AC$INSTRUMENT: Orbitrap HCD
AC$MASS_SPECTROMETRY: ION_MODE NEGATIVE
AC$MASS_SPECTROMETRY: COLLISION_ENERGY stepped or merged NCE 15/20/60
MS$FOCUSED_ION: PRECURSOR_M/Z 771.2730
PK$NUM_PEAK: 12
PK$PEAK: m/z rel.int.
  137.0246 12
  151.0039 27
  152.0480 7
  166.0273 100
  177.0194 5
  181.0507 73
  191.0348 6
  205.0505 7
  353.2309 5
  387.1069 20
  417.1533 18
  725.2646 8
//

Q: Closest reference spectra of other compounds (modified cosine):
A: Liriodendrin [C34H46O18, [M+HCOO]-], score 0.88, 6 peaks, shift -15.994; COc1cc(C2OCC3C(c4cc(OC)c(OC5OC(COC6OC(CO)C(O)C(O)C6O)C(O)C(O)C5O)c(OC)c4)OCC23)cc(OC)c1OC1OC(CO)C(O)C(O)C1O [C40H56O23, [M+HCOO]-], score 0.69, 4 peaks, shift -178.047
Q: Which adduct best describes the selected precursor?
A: [M+HCOO]-
Q: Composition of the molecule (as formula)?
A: C34H46O17
Q: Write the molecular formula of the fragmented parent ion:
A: C35H47O19-
Q: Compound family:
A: Lignans, neolignans and related compounds / Lignan glycosides
Q: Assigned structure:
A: COc1cc(C2OCC3C(c4cc(OC)c(OC5OC(CO)C(O)C(O)C5OC5OC(C)C(O)C(O)C5O)c(OC)c4)OCC23)cc(OC)c1O
